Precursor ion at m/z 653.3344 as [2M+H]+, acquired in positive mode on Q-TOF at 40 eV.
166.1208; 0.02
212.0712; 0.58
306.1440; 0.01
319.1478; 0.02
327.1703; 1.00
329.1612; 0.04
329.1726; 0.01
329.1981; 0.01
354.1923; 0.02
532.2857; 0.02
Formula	C19H22N2O3
Fragments	327.1703 C19H23N2O3+, 212.0712 C13H10NO2+
Smiles	CCOC1CCN(C(=O)c2ccc(Oc3ccc(C)cn3)cc2)C1
